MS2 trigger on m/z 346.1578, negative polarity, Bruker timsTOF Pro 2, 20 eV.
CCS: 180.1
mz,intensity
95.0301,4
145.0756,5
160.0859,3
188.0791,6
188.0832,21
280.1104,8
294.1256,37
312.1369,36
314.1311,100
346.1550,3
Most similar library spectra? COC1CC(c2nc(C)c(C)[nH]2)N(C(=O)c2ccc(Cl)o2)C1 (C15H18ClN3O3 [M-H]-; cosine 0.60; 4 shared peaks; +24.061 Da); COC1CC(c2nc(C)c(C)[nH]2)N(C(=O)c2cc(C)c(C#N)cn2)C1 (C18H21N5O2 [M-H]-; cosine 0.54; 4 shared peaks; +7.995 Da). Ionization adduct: [M-H]-. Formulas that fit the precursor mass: C11H22FN9OS (-0.4 ppm), C18H22FN3O3 (+1.6 ppm), C10H27ClFN7OS (-5.6 ppm), C10H23F2N5O6 (+9.9 ppm); 52 CHNOPSFCl formulas within 10 ppm. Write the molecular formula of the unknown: C18H22FN3O3. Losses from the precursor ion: CH4O (methanol) to 314.1311. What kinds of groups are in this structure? amide; methoxy; benzene ring; pyrrolidine; imidazole; aryl fluoride. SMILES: COc1cccc(C(=O)N2CC(OC)CC2c2nc(C)c(C)[nH]2)c1F.
